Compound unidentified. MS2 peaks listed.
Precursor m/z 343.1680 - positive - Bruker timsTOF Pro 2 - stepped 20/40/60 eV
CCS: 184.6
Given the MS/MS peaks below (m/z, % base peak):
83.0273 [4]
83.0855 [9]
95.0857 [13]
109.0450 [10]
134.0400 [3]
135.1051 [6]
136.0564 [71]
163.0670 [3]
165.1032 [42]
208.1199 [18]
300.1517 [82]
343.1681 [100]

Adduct [M+H]+ -> M = 343.1680 - 1.0073 = 342.1607 Da
10 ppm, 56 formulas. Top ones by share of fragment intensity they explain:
C17H19FN6O +0.8 ppm, 99%
C16H26N2O4S -1.8 ppm, 96%
C14H20F2N6O2 -2.5 ppm, 99%
C15H24FN4O2P -4.0 ppm, 99%
C16H24ClFN4O -4.5 ppm, 92%
Tie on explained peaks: C17H19FN6O vs C14H20F2N6O2. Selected C17H19FN6O at +0.8 ppm, RDBE 11.
Proposed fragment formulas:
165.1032 C9H13N2O+, loss of C8H7FN4
109.0450 C7H6F+, loss of C10H14N6O; fluorobenzyl
83.0855 C6H11+, loss of C11H9FN6O
Explained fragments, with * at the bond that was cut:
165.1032 *Cc1noc(C2CCCCC2)n1
109.0450 *c1ccc(F)c(C)c1
83.0855 *C1CCCCC1
These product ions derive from Cc1cc(-c2nnn(Cc3noc(C4CCCCC4)n3)n2)ccc1F, molecular formula C17H19FN6O.
